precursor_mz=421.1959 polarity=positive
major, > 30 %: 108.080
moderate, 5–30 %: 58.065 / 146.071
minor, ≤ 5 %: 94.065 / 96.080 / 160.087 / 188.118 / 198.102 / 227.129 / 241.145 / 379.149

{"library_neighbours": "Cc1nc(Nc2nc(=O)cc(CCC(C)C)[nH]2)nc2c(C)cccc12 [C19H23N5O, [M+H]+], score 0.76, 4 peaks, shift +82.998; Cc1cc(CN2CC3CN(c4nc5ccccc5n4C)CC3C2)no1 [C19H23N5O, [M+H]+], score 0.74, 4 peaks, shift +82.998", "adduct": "[M+H]+", "neutral_mass": "420.1885", "candidate_formulas": "C20H23F3N6O (+0.2 ppm), C13H31F2N6O3PS (+0.5 ppm), C25H28N2O2S (+3.5 ppm), C18H28F3N4O2P (-3.7 ppm); 72 CHNOPSFCl formulas within 5 ppm", "formula": "C20H23F3N6O", "groups": "tertiary amine; benzene ring; pyrrolidine; imidazole; trifluoromethyl", "smiles": "CC(C)n1c(N2CC3CN(Cc4nnc(C(F)(F)F)o4)CC3C2)nc2ccccc21", "instrument": "Orbitrap ID-X", "collision_energy": "NCE 60%"}
